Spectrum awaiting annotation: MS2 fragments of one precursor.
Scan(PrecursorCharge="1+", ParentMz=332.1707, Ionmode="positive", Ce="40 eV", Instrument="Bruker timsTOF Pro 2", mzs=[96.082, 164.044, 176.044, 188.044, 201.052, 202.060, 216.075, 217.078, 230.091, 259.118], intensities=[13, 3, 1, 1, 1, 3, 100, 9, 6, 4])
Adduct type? [M+H]+
Formula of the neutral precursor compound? C14H20F3N5O
Identified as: N,N-dimethyl-2-(4-{[6-(trifluoromethyl)pyridazin-3-yl]amino}piperidin-1-yl)acetamide
Suggested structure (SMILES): C1(Nc2ccc(C(F)(F)F)nn2)CCN(CC(=O)N(C)C)CC1
